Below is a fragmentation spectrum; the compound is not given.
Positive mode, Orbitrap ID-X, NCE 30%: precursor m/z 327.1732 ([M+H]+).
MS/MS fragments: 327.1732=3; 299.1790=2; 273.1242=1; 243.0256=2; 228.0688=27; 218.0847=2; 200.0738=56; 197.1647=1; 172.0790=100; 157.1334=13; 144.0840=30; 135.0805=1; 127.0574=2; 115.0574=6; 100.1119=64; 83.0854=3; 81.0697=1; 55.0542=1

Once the [M+H]+ adduct is accounted for, M = 327.1732 - 1.0073 = 326.1659 Da.
Within 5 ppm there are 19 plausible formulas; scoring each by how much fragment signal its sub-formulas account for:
C11H27ClN6OS +1.1 ppm, 89%
C16H26N2O3S -1.5 ppm, 99%
C10H27N6O2PS +1.7 ppm, 89%
C9H23FN8O2S +3.2 ppm, 89%
Chosen: C16H26N2O3S. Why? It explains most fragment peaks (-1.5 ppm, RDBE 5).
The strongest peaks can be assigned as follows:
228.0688 C10H14NO3S+, loss of C6H13N
200.0738 C9H14NO2S+, loss of C7H13NO
172.0790 C8H14NOS+, loss of C8H13NO2
157.1334 C8H17N2O+, loss of C8H10O2S
144.0840 C7H14NS+, loss of C9H13NO3
115.0574 C6H11S+, loss of C10H16N2O3
100.1119 C6H14N+, loss of C10H13NO3S
Which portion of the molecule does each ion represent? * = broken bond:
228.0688 *C(=O)CN1C(=O)C(CC)SC(CC)C1=O
200.0738 *CN1C(=O)C(CC)SC(CC)C1=O
157.1334 *N(*)CC(=O)NC1CCCCC1
115.0574 *C(CC)SC(*)CC
All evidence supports C16H26N2O3S with the connectivity CCC1SC(CC)C(=O)N(CC(=O)NC2CCCCC2)C1=O.
